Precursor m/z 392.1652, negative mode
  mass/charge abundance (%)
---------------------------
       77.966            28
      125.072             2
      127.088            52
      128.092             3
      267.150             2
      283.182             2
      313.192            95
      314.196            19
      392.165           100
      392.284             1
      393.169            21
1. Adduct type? [M-H]-
2. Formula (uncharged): C19H27N3O4S
3. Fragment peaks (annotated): 313.192 C19H25N2O2-; 127.088 C6H11N2O-; 77.966 NO2S-
4. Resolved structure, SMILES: NS(=O)(=O)N1CCC(C(=O)NC2c3ccccc3CC23CCOCC3)CC1
5. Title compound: N-{1,3-dihydrospiro[indene-2,4'-oxan]-3-yl}-1-sulfamoylpiperidine-4-carboxamide
6. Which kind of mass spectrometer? Bruker timsTOF Pro 2
7. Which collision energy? stepped 20/40/60 eV
8. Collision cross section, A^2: 188.8
